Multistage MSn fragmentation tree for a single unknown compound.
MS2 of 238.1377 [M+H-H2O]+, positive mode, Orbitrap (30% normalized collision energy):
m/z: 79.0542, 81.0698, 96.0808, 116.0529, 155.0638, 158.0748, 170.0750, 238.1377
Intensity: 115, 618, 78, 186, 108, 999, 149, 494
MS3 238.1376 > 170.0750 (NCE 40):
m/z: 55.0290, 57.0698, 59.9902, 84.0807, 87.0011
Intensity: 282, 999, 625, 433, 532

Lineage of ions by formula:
C12H20N3S+ -(C5H8)-> C7H12N3S+
- Neutral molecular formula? C12H21N3OS
- What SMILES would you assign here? CC(C)(C)c1nsc(NCC2(O)CCCC2)n1
